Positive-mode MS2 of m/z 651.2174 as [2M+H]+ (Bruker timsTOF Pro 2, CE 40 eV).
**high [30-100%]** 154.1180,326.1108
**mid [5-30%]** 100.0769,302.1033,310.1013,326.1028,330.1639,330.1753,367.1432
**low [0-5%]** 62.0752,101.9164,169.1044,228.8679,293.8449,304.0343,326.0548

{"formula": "C15H14F3N3O2", "fragments": "326.1108 C15H15F3N3O2+", "name": "1-(1-phenyl-1H-pyrazole-4-carbonyl)-3-(trifluoromethyl)pyrrolidin-3-ol", "smiles": "O=C(c1cnn(-c2ccccc2)c1)N1CCC(O)(C(F)(F)F)C1"}
